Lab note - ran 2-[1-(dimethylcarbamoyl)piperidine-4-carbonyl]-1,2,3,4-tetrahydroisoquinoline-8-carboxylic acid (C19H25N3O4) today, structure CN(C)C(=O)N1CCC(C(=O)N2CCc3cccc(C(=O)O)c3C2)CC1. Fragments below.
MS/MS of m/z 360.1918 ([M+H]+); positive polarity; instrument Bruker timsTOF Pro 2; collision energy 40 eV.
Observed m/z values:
315.134|32
297.124|4
272.128|74
271.144|3
204.066|63
178.086|20
176.071|10
161.060|6
160.076|100
142.065|10
117.070|8
115.055|3
112.076|3
110.061|10
72.045|4
67.055|4
